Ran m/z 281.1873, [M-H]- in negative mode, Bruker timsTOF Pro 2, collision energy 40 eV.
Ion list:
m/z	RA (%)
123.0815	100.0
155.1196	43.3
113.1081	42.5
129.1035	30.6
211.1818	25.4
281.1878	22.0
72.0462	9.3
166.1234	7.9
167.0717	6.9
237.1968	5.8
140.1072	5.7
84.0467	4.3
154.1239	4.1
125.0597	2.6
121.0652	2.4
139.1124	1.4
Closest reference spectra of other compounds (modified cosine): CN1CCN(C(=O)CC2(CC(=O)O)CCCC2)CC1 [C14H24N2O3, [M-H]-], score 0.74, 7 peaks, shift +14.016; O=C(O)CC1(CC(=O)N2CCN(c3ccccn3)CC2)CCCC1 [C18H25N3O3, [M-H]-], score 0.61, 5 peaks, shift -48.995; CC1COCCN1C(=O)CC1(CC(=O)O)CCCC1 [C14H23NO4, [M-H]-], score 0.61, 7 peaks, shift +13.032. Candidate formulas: C15H26N2O3 (+0.8 ppm), C10H27ClN6O (+3.9 ppm), C15H29ClF2 (+7.1 ppm); 11 CHNOPSFCl formulas within 10 ppm. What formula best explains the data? C15H26N2O3. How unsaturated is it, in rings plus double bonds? 4. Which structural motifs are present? carboxylic acid; amide; tertiary amine. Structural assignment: CN1CCCN(C(=O)CC2(CC(=O)O)CCCC2)CC1. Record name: 2-{1-[2-(4-methyl-1,4-diazepan-1-yl)-2-oxoethyl]cyclopentyl}acetic acid.
